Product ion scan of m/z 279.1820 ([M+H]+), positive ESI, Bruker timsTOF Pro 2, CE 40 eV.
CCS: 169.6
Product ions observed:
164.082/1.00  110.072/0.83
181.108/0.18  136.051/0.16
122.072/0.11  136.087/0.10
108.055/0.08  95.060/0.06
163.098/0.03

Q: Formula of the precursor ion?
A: C14H23N4O2+
Q: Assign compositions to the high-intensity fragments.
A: 181.108 C8H13N4O+; 164.082 C8H10N3O+; 110.072 C5H8N3+
Q: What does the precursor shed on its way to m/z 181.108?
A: C6H10O
Q: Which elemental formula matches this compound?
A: C14H22N4O2
Q: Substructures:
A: amide, lactam, pyrazole
Q: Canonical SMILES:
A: Cn1cc(N2CCC(NC(=O)CC(C)(C)C)C2=O)cn1
Q: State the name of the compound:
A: 3,3-dimethyl-N-[1-(1-methyl-1H-pyrazol-4-yl)-2-oxopyrrolidin-3-yl]butanamide
